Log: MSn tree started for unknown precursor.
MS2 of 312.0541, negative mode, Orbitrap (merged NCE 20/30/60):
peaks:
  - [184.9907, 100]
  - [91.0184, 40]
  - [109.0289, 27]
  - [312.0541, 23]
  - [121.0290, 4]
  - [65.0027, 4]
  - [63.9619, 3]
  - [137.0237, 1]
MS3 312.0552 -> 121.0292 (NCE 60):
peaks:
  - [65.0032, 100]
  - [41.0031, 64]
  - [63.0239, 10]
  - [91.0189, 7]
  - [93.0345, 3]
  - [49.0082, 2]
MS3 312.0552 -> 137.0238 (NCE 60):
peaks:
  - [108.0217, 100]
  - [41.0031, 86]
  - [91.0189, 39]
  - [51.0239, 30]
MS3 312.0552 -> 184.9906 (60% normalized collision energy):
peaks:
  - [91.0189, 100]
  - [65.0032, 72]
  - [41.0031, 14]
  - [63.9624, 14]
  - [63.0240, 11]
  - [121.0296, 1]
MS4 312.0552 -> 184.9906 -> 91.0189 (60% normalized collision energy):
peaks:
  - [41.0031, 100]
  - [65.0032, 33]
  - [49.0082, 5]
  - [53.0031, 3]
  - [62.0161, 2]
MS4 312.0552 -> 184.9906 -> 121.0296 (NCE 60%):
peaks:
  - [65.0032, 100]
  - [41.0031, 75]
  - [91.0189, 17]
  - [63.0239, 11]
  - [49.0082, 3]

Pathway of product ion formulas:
C13H14NO6S- -(C6H9NO4S)-> C7H5O2-
C13H14NO6S- -(C6H9NO2)-> C7H5O4S- -(CH2O3S)-> C6H3O-
C13H14NO6S- -(C6H9NO2)-> C7H5O4S- -(O2S)-> C7H5O2-
Determine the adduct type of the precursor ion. [M-H]-
Assigned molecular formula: C13H15NO6S
SMILES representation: CC1CCC(C(=O)O)N1S(=O)(=O)c1ccc2c(c1)OCO2
